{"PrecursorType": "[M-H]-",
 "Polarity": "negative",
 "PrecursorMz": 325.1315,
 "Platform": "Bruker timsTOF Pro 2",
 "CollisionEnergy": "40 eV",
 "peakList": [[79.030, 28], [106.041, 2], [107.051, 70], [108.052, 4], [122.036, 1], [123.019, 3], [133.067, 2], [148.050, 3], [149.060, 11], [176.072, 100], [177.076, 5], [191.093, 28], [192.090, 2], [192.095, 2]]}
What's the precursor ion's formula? C17H17N4O3-. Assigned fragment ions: 191.093 C9H11N4O-; 176.072 C10H10NO2-; 149.060 C9H9O2-; 107.051 C7H7O-; 79.030 C4H3N2-. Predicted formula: C17H18N4O3. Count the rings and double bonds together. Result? 11. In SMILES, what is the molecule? Cc1ccc(C(=O)N2CCN(C(=O)c3cnccn3)CC2)c(O)c1.
